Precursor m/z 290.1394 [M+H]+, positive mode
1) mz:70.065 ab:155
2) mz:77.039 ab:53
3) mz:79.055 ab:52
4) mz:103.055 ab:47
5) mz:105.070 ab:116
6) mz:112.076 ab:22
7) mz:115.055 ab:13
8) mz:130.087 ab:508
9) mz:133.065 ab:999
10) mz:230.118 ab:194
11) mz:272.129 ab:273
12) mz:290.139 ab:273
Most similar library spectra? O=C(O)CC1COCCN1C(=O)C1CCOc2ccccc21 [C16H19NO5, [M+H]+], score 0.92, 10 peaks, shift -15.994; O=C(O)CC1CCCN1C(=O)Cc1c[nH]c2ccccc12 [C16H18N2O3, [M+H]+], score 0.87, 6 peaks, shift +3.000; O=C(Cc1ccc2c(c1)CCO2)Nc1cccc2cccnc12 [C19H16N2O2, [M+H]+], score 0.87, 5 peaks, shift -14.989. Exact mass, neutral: 289.1314. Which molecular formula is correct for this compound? C16H19NO4. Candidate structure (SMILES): O=C(O)CC1CCCN1C(=O)Cc1ccc2c(c1)CCO2. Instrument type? Bruker timsTOF Pro 2. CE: 20/40/60 eV combined. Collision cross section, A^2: 167.9.
